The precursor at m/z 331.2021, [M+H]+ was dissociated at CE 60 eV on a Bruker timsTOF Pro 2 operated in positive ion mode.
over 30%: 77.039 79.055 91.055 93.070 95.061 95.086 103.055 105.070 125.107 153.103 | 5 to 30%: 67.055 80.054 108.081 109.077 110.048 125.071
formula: C19H26N2O3
smiles: CCc1ccccc1OCc1nc(C2(COC)CCCCC2)no1
